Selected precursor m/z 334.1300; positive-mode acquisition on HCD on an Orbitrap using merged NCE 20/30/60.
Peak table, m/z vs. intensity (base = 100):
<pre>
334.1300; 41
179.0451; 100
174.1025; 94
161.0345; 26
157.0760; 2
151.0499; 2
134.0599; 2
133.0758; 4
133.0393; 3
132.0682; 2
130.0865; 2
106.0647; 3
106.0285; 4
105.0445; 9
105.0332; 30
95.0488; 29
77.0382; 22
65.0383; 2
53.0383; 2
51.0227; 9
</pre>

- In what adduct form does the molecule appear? [M+H]+
- So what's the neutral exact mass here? 333.1226
- State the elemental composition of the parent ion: C18H16N5O2+
- For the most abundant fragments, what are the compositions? 174.1025 C10H12N3+, 161.0345 C8H5N2O2+, 105.0332 C7H5O+
- m/z 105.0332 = C7H5O+
- Identify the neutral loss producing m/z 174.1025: C8H4N2O2
- Marker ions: 77.0382 = phenyl
- From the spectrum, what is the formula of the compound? C18H15N5O2
- Anyone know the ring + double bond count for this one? 14
- Which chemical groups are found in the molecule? amide; benzene ring; furan; pyrazole
- Predicted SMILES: Cc1ccn(-c2cccc(NC(=O)c3cc(-c4ccoc4)n[nH]3)c2)n1
